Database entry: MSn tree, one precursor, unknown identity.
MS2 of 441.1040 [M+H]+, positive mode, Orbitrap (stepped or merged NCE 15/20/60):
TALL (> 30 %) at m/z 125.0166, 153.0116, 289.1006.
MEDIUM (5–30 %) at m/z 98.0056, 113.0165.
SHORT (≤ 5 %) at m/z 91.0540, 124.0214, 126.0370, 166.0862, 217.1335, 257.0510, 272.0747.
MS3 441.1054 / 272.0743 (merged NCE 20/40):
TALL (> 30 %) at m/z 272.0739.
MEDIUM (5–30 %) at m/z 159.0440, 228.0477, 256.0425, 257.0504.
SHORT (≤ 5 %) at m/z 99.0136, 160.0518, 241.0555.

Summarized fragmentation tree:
C21H21N4O3S2+, minus C6H7N3OS gives C15H14NO2S+
So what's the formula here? C21H20N4O3S2
Putative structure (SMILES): c1ccnc(SCC(=O)N2N=C(c3cccs3)CC2c2cccc(OC)c2OC)n1
